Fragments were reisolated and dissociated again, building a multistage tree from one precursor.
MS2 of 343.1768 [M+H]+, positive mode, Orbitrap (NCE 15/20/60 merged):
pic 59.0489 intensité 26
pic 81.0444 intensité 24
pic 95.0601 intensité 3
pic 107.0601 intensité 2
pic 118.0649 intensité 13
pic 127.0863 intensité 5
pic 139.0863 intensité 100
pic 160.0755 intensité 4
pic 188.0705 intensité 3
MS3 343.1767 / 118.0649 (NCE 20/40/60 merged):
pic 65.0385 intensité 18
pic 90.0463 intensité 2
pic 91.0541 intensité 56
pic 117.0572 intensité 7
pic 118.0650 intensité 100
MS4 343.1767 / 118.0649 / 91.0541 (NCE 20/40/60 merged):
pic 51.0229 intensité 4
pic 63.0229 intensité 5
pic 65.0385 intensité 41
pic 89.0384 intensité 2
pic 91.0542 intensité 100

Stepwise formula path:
C18H23N4O3+, minus C10H15N3O3 gives C8H8N+, minus CHN gives C7H7+
1. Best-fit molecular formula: C18H22N4O3
2. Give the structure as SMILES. c1nn(CCOC)cc1CNC(=O)C1Cc2ccccc2N1C(C)=O
3. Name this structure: (2S)-1-acetyl-N-{[1-(2-methoxyethyl)-1H-pyrazol-4-yl]methyl}-2,3-dihydro-1H-indole-2-carboxamide
